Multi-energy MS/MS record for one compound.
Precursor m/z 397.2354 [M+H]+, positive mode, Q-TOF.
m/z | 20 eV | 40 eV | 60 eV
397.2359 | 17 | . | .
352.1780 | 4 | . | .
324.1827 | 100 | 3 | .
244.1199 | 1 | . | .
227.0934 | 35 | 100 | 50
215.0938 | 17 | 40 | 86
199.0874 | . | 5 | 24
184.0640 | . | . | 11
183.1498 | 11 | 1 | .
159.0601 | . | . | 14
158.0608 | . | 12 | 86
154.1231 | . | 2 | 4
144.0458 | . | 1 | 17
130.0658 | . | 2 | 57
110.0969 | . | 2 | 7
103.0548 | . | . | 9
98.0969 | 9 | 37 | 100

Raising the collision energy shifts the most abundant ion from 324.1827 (C18H22N5O+) to 98.0969 (C6H12N+).
Annotate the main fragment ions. 324.1827 C18H22N5O+, 227.0934 C12H11N4O+, 215.0938 C11H11N4O+, 183.1498 C10H19N2O+, 98.0969 C6H12N+. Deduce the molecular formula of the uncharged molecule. C21H28N6O2. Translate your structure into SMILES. CCNC(=O)C1(NCc2nnc3n(C)c(=O)c4cc(C)ccc4n23)CCCCC1.
